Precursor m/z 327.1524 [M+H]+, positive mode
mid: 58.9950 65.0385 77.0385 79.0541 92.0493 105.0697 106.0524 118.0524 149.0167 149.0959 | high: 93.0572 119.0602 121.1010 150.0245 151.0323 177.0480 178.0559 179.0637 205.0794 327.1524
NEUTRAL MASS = 326.1453
CANDIDATE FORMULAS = C19H22N2OS (-0.5 ppm), C9H20F2N8OS (+0.7 ppm), C20H23O2P (+4.8 ppm); 19 CHNOPSFCl formulas within 5 ppm
FORMULA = C19H22N2OS
PRECURSOR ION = C19H23N2OS+
DIAGNOSTIC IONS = 77.0385 = phenyl
GROUPS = thioether; benzene ring; imidazole
SMILES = CCn1c(SCCOc2ccc(C)c(C)c2)nc2ccccc21
INSTRUMENT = Orbitrap ID-X, MSn scans merged into one pseudo-MS2
COLLISION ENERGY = NCE 20/40/45/60 merged
